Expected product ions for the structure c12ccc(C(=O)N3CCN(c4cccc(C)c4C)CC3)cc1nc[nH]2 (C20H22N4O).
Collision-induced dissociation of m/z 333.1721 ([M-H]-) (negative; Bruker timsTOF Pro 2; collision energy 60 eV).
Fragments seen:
**> 30 %** 116.038 [C7H4N2-]
**5–30 %** 115.030 [C7H3N2-], 130.054
**≤ 5 %** 142.041 [C8H4N3-], 172.053 [C9H6N3O-], 184.052 [C10H6N3O-], 186.067 [C10H8N3O-], 198.068 [C11H8N3O-]
